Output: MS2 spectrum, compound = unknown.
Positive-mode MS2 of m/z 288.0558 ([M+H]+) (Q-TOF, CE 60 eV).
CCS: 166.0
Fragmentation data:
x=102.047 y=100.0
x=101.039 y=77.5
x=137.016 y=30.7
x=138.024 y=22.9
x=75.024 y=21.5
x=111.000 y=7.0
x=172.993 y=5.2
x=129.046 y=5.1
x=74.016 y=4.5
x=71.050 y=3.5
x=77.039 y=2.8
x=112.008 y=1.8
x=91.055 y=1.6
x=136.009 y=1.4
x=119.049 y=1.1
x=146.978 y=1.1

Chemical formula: C13H15Cl2NO2
Elucidated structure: CC(NC(=O)C1CCCO1)c1ccc(Cl)c(Cl)c1
Give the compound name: N-[1-(3,4-dichlorophenyl)ethyl]oxolane-2-carboxamide
